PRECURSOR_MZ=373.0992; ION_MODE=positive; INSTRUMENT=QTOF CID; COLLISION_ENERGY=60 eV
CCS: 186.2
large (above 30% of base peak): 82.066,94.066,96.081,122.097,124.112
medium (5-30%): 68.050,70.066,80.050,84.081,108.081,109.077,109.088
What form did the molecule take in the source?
[M+H]+
Suggest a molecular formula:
C16H21ClN2O4S
Molecular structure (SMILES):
C1CN(CC=C)CCC1NS(=O)(=O)c1cc(Cl)cc(C(=O)O)c1C
